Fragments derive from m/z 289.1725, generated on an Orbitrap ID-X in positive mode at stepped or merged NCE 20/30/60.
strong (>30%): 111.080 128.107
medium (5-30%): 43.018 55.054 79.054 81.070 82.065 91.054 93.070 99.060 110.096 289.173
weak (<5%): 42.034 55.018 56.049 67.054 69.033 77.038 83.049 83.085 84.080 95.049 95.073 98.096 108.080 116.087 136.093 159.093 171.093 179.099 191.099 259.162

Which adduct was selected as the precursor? [M+H]+. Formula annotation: C14H22F2N2O2. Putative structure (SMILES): O=C(NC1CCC(F)(F)CC1)NC1CC12CCOCC2. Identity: 1-(4,4-difluorocyclohexyl)-3-{6-oxaspiro[2.5]octan-1-yl}urea.
